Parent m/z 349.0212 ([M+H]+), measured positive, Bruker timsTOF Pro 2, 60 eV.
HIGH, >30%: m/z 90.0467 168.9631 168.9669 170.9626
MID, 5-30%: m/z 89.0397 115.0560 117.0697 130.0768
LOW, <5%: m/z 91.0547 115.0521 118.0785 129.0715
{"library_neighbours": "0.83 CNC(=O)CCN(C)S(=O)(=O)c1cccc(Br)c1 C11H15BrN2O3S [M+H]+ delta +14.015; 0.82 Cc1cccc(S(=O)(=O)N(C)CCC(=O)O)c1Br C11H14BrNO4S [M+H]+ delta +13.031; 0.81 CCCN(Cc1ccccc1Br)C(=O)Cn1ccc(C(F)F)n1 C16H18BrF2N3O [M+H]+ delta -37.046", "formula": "C12H17BrN2O3S", "groups": "amide; sulfonamide; benzene ring; aryl bromide", "smiles": "CNS(=O)(=O)CC(=O)NC(C)Cc1ccccc1Br"}
